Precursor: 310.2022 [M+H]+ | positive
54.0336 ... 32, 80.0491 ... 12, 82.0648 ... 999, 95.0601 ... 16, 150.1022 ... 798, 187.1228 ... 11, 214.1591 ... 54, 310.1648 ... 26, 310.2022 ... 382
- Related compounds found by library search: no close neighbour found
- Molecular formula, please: C18H23N5
- Determine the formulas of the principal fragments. 150.1022 C8H12N3+; 82.0648 C5H8N+; 54.0336 C3H4N+
- Calculate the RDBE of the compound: 10
- What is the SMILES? CC(C)c1nc2ccccc2n1C1CN(CCn2cccn2)C1
- Instrument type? Orbitrap ID-X
- Energy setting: NCE 20
